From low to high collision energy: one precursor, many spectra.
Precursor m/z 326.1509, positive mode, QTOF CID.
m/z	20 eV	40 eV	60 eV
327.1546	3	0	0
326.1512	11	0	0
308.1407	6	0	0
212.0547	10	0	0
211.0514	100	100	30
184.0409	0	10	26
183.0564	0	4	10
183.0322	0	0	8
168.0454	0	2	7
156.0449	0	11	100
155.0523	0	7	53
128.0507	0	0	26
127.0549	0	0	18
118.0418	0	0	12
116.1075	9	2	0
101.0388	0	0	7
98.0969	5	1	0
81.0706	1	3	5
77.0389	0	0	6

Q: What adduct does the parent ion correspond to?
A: [M+H]+
Q: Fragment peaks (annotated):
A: 211.0514 C12H7N2O2+, 118.0418 C6H4N3+
Q: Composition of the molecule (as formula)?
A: C18H19N3O3
Q: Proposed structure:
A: C(=O)(NCC1(CO)CCC1)c1c[nH]nc1-c1cc2ccccc2o1
Q: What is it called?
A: 3-(1-benzofuran-2-yl)-N-{[1-(hydroxymethyl)cyclobutyl]methyl}-1H-pyrazole-4-carboxamide
